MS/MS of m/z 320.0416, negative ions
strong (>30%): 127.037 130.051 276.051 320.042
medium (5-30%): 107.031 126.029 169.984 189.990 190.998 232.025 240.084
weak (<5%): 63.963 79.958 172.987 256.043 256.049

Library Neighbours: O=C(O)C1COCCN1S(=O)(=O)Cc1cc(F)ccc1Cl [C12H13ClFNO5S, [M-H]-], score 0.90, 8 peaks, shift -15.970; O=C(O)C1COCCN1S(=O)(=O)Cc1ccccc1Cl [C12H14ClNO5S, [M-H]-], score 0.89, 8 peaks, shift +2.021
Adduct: [M-H]-
Candidate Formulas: C12H13F2NO5S (+2.0 ppm), C13H9F2N5OS (-2.2 ppm), C8H21ClN3O2PS2 (-3.9 ppm), C13H6F3N5O2 (+4.7 ppm), C12H8FN5O5 (-6.4 ppm); 77 CHNOPSFCl formulas within 10 ppm
Formula: C12H13F2NO5S
Smiles: O=C(O)C1COCCN1S(=O)(=O)Cc1cccc(F)c1F
Instrument: Bruker timsTOF Pro 2
Collision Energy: 20/40/60 eV combined
Ccs: 163.2
